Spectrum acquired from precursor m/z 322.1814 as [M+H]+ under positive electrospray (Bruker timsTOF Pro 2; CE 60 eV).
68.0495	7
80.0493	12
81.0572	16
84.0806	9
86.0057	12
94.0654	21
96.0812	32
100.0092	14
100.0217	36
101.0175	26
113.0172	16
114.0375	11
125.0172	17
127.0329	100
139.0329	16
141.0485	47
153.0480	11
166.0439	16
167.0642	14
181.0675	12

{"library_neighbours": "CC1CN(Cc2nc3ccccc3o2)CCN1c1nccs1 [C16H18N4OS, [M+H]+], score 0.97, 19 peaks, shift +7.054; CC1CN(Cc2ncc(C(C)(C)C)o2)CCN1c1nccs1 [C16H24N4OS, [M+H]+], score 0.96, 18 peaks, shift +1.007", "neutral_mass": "321.1736", "candidate_formulas": "C8H22F3N7O3 (+1.6 ppm), C14H23N7S (+1.7 ppm), C11H24FN7OS (-1.8 ppm), C16H24ClN5 (+6.5 ppm), C16H21F2N5 (-7.4 ppm); 21 CHNOPSFCl formulas within 10 ppm", "formula": "C14H23N7S", "fragments": "141.0485 C6H9N2S+; 127.0329 C5H7N2S+; 101.0175 C3H5N2S+; 96.0812 C6H10N+; 94.0654 C6H8N+", "rdbe": "7", "smiles": "CCCCn1nnnc1CN1CCN(c2nccs2)C(C)C1", "name": "4-[(1-butyl-1H-1,2,3,4-tetrazol-5-yl)methyl]-2-methyl-1-(1,3-thiazol-2-yl)piperazine"}
